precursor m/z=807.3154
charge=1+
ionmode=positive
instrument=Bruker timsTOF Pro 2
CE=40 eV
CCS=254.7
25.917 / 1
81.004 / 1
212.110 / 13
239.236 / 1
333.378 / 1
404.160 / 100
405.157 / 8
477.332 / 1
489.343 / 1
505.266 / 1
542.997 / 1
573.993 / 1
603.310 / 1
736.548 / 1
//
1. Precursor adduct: [2M+H]+
2. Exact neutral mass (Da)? 403.1532
3. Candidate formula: C23H21N3O4
4. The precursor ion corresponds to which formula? C46H43N6O8+
5. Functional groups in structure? amide; benzene ring; pyridine
6. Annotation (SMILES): Cc1ccc(C)c(Oc2ccc(CNC(=O)Cn3c(=O)oc4ccccc43)cn2)c1
